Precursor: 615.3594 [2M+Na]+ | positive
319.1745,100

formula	C14H24N4O3
fragments	319.1745 C14H24N4NaO3+
instrument	Bruker timsTOF Pro 2
collision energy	20 eV
ccs	234.5
